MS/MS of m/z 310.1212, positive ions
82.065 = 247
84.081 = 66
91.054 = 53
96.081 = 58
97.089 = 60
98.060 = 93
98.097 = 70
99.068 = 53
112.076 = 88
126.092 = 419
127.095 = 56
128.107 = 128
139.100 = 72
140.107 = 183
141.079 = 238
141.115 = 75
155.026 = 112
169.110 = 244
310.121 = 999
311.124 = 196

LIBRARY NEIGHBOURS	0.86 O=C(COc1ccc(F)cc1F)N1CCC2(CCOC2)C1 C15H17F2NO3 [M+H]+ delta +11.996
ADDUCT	[M+H]+
FORMULA	C16H20ClNO3
FRAGMENTS	169.110 C9H15NO2+; 141.079 C7H11NO2+; 140.107 C8H14NO+; 126.092 C7H12NO+; 82.065 C5H8N+
SMILES	Cc1cc(Cl)ccc1OCC(=O)N1CCC2(CCOC2)C1
INSTRUMENT	Bruker timsTOF Pro 2
COLLISION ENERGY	stepped 20/40/60 eV
CCS	178.8
